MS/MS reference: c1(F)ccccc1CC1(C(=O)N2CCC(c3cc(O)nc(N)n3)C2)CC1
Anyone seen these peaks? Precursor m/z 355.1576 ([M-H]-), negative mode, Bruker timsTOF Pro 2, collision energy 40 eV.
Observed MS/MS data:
147.0787 17; 172.0745 26; 172.0791 47; 177.0797 24; 179.0937 20 C8H11N4O-; 312.1532 33 C18H19FN3O-; 313.1365 100; 355.1579 55 C19H20FN4O2-
Collision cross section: 196.4
